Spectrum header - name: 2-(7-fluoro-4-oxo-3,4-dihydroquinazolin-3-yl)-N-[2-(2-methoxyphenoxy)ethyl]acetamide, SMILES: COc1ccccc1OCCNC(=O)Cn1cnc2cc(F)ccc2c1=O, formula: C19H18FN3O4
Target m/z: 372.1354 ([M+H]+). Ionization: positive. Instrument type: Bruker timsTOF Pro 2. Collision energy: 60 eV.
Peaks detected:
77.0383, 29 | 120.0244, 76 | 122.0388, 79 | 138.0352, 32 | 147.0359, 1000 | 148.0198, 309 | 149.0342, 70 | 150.0357, 311 | 165.0465, 349 | 177.0465, 186
